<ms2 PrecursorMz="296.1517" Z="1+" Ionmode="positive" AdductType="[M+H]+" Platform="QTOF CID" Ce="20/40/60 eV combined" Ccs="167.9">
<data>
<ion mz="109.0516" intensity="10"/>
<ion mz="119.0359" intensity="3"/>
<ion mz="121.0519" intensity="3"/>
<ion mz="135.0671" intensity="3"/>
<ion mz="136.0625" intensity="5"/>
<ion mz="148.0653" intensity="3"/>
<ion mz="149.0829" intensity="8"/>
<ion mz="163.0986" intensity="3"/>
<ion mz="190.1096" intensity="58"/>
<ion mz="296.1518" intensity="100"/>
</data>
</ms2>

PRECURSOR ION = C16H18N5O+
FRAGMENTS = 190.1096 C9H12N5+; 136.0625 C5H6N5+; 121.0519 C5H5N4+
FORMULA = C16H17N5O
GROUPS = aniline nitrogen, benzene ring, pyrazole, pyrimidine
SMILES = C1(C)(C)CN(c2ncnc3[nH]ncc23)Cc2ccccc2O1
